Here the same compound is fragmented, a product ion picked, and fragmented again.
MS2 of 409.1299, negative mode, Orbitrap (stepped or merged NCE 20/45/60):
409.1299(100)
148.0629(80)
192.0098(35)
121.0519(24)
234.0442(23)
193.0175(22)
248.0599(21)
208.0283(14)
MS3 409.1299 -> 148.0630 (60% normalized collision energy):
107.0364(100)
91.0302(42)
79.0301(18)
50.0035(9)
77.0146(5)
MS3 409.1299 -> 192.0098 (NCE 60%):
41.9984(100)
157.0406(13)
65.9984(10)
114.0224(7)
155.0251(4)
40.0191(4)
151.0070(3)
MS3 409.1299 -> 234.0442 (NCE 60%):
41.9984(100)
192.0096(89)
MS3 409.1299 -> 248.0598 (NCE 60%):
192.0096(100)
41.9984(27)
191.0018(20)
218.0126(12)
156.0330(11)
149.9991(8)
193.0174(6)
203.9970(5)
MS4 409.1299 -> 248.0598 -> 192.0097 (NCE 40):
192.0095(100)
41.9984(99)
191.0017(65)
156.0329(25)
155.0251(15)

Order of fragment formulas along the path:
C19H18ClN8O- -(C13H12ClN3O)-> C6H6N5-
C19H18ClN8O- -(C10H13N6)-> C9H5ClN2O-
C19H18ClN8O- -(C8H9N5)-> C11H9ClN3O-
C19H18ClN8O- -(C7H7N5)-> C12H11ClN3O- -(C3H6N)-> C9H5ClN2O-
Q: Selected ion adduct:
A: [M-H]-
Q: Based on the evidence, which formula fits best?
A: C19H19ClN8O
Q: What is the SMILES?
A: Cc1nc2cncc(N3CCN(Cc4nc5ccc(Cl)cc5c(=O)[nH]4)CC3)n2n1
